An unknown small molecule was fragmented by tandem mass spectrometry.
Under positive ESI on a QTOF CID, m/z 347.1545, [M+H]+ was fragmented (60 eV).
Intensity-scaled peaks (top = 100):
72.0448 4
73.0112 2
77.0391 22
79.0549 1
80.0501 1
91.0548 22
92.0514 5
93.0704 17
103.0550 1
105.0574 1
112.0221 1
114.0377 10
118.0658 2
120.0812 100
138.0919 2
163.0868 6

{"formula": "C17H22N4O2S", "rdbe": "9", "groups": "urea; pyridine; morpholine; thiazole", "smiles": "CCc1ccnc(CNC(=O)N2CCOC(c3nc(C)cs3)C2)c1", "name": "N-[(4-ethylpyridin-2-yl)methyl]-2-(4-methyl-1,3-thiazol-2-yl)morpholine-4-carboxamide"}
